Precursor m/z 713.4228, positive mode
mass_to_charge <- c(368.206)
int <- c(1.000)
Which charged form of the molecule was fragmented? [2M+Na]+
MONOISOTOPIC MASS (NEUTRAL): 345.2165
Which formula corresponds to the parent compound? C18H27N5O2
Fragment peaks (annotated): 368.206 C18H27N5NaO2+
Instrument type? Bruker timsTOF Pro 2
CE: 40 eV
Collision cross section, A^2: 263.5
